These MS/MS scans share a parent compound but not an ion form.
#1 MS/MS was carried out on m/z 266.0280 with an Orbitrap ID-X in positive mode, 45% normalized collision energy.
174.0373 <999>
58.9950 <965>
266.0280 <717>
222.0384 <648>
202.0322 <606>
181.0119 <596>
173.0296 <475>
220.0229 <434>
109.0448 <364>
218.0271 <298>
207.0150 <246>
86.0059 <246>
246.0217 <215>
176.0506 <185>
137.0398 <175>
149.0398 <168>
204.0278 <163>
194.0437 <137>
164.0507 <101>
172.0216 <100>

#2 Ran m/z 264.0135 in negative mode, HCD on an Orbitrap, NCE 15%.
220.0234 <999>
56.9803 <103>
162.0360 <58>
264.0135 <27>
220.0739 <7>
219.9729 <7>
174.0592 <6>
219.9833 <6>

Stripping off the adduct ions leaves 265.0207 from 266.0280 as [M+H]+; 265.0208 from 264.0135 as [M-H]-.
FORMULA: C12H8FNO3S
FRAGMENTS: from the [M+H]+ precursor, 222.0384 C11H9FNOS+, 220.0229 C11H7FNOS+, 202.0322 C11H8NOS+, 174.0373 C10H8NS+, 173.0296 C10H7NS+
SMILES: O=C(O)c1cnc(C=Cc2ccc(O)c(F)c2)s1
